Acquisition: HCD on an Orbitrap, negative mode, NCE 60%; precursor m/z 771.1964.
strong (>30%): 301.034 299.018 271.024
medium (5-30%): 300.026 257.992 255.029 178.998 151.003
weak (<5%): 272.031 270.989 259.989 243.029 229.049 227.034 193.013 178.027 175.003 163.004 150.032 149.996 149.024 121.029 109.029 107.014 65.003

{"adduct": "[M-H]-", "formula": "C33H40O21", "precursor_ion": "C33H39O21-", "diagnostic_ions": "151.003 = flavonoid A-ring RDA ion (1,3A-)", "class": "Phenylpropanoids and polyketides > Flavonoids > Flavonoid glycosides", "smiles": "CC1OC(Oc2c(-c3ccc(O)c(O)c3)oc3cc(OC4OC(CO)C(O)C(O)C4O)cc(O)c3c2=O)C(O)C(O)C1OC1OC(CO)C(O)C(O)C1O"}
